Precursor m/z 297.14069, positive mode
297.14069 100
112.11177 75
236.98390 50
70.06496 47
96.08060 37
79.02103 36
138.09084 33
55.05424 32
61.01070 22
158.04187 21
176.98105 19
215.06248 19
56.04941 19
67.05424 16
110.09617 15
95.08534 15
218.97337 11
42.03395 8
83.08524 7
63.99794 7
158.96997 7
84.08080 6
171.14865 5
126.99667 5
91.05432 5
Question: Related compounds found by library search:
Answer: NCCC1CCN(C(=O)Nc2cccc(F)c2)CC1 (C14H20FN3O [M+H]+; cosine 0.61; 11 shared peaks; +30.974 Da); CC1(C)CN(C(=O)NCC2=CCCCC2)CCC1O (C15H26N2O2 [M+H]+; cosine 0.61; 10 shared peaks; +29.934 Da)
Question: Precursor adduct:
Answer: [M+H-H2O]+
Question: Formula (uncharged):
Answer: C15H20F2N2O3
Question: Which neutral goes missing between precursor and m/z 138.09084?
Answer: C7H7F2NO
Question: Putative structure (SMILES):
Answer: CCC1(O)CCN(C(=O)Nc2cc(F)c(F)cc2OC)CC1
Question: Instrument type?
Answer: Orbitrap ID-X, MSn scans merged into one pseudo-MS2
Question: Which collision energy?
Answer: stepped or merged NCE 20/30/40/60
